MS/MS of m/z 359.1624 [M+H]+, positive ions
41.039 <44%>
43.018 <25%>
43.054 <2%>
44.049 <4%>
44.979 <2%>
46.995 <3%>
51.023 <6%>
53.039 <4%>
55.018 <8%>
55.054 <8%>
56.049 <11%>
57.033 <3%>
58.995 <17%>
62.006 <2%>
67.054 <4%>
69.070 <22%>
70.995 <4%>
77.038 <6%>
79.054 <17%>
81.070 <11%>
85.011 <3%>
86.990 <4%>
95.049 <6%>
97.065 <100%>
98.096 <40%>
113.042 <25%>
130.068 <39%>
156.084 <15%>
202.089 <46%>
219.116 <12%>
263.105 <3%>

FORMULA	C16H26N2O5S
RDBE	5
GROUPS	carboxylic acid; amide; primary amine; thioether
SMILES	CC1(C)CC1C(=O)NC(=CCCCCSCC(N)C(=O)O)C(=O)O
NAME	Cilastatin
INSTRUMENT	Orbitrap ID-X, MSn scans merged into one pseudo-MS2
COLLISION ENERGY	stepped or merged NCE 20/30/40/60
